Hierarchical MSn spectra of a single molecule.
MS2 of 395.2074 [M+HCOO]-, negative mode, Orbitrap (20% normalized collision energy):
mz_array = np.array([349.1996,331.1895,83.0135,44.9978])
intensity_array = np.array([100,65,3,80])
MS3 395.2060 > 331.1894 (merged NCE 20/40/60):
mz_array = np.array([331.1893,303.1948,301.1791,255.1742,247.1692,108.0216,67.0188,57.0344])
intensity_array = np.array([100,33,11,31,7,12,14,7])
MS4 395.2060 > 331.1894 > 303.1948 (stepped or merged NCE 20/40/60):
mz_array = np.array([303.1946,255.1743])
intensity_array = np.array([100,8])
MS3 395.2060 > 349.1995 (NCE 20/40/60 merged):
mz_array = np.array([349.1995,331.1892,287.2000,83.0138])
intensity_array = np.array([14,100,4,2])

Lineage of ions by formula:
C21H31O7- -(CH4O3)-> C20H27O4- -(CO)-> C19H27O3-
C21H31O7- -(CH2O2)-> C20H29O5-
Which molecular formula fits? C20H30O5. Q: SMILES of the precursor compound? C=C1CCC2C(C)(CO)C(O)CCC2(C)C1CC(O)C1=CCOC1=O.
